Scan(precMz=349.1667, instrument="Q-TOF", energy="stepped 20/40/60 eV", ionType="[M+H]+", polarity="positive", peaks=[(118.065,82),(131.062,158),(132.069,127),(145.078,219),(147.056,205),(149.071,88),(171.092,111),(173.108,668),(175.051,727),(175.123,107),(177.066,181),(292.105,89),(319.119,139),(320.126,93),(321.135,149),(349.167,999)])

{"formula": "C20H20N4O2", "smiles": "CCc1noc2ncc(C(=O)N3CCN(C4CC4)c4ccccc43)cc12"}
